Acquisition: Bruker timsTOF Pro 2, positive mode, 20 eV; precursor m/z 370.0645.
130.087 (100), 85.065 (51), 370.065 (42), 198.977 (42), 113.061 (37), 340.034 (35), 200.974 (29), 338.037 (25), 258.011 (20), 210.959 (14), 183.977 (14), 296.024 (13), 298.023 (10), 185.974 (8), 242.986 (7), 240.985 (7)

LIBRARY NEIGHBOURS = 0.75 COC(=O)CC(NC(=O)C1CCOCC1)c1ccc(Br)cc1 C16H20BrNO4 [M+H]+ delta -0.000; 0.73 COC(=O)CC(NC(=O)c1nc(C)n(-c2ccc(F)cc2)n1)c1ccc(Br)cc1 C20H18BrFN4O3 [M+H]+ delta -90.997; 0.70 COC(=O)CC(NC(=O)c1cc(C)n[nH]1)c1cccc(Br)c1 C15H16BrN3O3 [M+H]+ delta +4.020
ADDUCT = [M+H]+
FORMULA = C16H20BrNO4
GROUPS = ester, amide, methoxy, benzene ring, aryl bromide
SMILES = COC(=O)CC(NC(=O)C1CCOCC1)c1cccc(Br)c1
